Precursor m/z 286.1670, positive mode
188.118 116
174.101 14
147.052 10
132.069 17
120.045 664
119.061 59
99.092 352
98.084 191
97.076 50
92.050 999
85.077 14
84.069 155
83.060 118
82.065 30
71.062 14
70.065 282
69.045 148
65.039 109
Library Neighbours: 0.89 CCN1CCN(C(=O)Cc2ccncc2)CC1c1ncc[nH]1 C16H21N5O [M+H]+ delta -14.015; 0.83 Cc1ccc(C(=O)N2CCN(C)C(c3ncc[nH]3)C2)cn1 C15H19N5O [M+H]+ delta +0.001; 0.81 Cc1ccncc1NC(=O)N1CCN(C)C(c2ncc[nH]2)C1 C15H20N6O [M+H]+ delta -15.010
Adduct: [M+H]+
Formula: C15H19N5O
Fragments: 120.045 C7H6NO+; 99.092 C5H11N2+; 92.050 C6H6N+
Smiles: CN1CCN(C(=O)Cc2cccnc2)CC1c1ncc[nH]1
Instrument: Bruker timsTOF Pro 2
Collision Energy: 60 eV
Ccs: 159.9
